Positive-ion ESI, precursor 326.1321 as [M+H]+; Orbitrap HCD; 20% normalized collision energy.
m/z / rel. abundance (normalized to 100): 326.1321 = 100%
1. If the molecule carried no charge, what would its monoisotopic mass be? 325.1249
2. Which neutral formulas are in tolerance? C18H19N3OS (-0.2 ppm), C10H20F5N3OS (+0.3 ppm), C12H18F3N3O4 (-0.4 ppm), C17H21ClFNO2 (+1.0 ppm), C14H22ClF2NO3 (-2.5 ppm); 20 CHNOPSFCl formulas within 5 ppm
3. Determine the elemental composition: C18H19N3OS
